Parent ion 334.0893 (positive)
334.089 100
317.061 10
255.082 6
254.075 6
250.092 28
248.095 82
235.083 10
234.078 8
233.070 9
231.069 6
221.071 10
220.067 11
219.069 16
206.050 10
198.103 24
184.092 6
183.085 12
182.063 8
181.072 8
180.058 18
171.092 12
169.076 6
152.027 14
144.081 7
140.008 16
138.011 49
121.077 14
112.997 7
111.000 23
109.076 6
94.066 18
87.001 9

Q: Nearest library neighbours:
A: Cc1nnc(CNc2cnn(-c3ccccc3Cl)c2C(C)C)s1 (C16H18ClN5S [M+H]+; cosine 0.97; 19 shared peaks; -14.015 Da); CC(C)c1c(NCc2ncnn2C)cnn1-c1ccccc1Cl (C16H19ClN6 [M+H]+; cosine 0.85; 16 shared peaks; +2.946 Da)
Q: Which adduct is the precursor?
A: [M+H]+
Q: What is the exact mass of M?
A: 333.0815
Q: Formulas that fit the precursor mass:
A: C15H16ClN5S (+1.6 ppm), C15H15F4NOS (+2.9 ppm), C10H24NO5PS2 (-4.0 ppm), C17H17Cl2N3 (+6.2 ppm), C8H12F5N7S (+7.6 ppm); 77 CHNOPSFCl formulas within 10 ppm
Q: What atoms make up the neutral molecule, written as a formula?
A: C15H16ClN5S
Q: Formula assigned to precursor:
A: C15H17ClN5S+
Q: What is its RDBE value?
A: 10
Q: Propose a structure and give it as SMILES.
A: CC(C)c1c(NCc2nncs2)cnn1-c1ccccc1Cl
Q: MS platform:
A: Bruker timsTOF Pro 2
Q: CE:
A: stepped 20/40/60 eV
Q: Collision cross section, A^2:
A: 174.6
